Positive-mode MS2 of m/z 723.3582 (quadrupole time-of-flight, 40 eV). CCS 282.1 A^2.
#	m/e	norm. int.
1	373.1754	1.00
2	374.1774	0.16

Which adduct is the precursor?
[2M+Na]+
Which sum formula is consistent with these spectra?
C19H22N6O
Major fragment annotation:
373.1754 C19H22N6NaO+
